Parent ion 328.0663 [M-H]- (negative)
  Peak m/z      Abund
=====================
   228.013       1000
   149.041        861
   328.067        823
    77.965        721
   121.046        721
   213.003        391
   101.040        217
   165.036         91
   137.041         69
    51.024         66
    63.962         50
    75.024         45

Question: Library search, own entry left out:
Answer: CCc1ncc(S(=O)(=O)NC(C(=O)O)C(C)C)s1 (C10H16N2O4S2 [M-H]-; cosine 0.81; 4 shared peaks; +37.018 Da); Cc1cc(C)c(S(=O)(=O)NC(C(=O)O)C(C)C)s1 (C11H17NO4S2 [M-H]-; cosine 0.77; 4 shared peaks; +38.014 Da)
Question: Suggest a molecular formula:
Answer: C14H16FNO5S
Question: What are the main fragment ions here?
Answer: 228.013 C9H7FNO3S-, 213.003 C9H6FO3S-, 149.041 C9H6FO-, 121.046 C8H6F-, 77.965 NO2S-
Question: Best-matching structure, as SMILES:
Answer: c1(S(=O)(=O)NC(C(=O)O)C(C)C)oc2ccc(F)cc2c1C
Question: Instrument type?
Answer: Orbitrap ID-X, MSn scans merged into one pseudo-MS2
Question: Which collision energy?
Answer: NCE 20/30/40/60 merged
